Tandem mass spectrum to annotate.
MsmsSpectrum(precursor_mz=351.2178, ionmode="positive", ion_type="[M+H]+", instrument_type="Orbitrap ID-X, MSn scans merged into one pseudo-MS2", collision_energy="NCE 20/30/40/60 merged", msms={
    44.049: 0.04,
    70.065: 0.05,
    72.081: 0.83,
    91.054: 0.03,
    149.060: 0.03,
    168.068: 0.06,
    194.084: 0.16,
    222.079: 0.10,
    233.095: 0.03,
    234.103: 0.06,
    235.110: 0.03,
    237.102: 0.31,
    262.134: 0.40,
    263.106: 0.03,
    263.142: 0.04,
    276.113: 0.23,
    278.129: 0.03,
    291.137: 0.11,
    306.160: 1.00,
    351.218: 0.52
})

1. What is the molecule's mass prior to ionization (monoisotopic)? 350.2107
2. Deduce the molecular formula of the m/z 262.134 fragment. C17H16N3+
3. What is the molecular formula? C21H26N4O
4. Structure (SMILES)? CCN(CCN(C)C)c1nc(-c2ccc(OC)cc2)nc2ccccc12
5. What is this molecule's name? N-[2-(DIMETHYLAMINO)ETHYL]-N-ETHYL-2-(4-METHOXYPHENYL)QUINAZOLIN-4-AMINE
